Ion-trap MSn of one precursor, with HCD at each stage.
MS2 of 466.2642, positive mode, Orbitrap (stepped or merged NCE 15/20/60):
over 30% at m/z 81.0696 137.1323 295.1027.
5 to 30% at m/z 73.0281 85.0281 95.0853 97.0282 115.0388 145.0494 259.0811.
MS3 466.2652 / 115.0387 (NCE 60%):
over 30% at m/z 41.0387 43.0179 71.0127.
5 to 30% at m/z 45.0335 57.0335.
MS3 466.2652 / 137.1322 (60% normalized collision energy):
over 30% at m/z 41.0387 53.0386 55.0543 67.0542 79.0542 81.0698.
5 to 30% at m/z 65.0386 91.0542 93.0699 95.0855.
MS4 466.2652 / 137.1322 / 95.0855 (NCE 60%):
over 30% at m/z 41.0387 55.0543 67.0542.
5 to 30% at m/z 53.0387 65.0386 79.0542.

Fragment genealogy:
C21H40NO10+, minus C16H33NO7 gives C5H7O3+
C21H40NO10+, minus C11H23NO10 gives C10H17+, minus C3H6 gives C7H11+
By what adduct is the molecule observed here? [M+NH4]+
What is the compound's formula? C21H36O10
Biosynthetic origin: Terpenoids > Monoterpenoids > Acyclic monoterpenoids
Assigned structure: C=CC(C)(CCC=C(C)C)OC1OC(COC2OCC(O)C(O)C2O)C(O)C(O)C1O
Name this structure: (R)-Linalyl beta-vicianoside
